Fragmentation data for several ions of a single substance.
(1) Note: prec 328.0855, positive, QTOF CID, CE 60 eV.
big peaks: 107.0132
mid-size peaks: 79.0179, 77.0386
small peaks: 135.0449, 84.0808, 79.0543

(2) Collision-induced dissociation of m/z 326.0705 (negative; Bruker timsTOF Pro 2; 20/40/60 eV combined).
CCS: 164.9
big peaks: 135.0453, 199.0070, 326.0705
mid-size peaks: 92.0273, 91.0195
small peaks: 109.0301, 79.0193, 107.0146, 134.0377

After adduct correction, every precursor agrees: 327.0782 from 328.0855 as [M+H]+, 327.0778 from 326.0705 as [M-H]-.
Formula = C14H17NO6S
Fragments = from the [M+H]+ precursor, 135.0449 C8H7O2+; 107.0132 C6H3O2+; 84.0808 C5H10N+; 79.0179 C5H3O+; 77.0386 C6H5+
Smiles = CC1CCC(C(=O)O)N1S(=O)(=O)c1cccc2c1OCCO2
